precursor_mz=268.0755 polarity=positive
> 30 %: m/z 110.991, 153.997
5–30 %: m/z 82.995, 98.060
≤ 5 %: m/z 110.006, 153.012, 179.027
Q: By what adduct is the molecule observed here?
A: [M+H]+
Q: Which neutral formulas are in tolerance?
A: C11H13N3O3S (+1.7 ppm), C10H15ClFNO4 (+3.2 ppm), C11H13F4NS (-8.5 ppm), C13H11F2NO3 (-9.3 ppm); 27 CHNOPSFCl formulas within 10 ppm
Q: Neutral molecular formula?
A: C11H13N3O3S
Q: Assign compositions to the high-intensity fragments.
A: 153.997 C6H4NO2S+, 110.991 C5H3OS+, 98.060 C5H8NO+
Q: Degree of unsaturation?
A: 7
Q: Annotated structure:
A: CN1CCC(NC(=O)c2ccc(C(N)=O)s2)C1=O
Q: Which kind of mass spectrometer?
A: Bruker timsTOF Pro 2
Q: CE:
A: 40 eV
Q: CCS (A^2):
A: 160.4
